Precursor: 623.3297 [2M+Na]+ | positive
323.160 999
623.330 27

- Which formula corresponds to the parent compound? C15H20N6O
- Fragmentation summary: 323.160 C15H20N6NaO+
- rdbe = 9
- Instrument: Bruker timsTOF Pro 2
- Collision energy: 20/40/60 eV combined
- CCS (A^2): 254.3
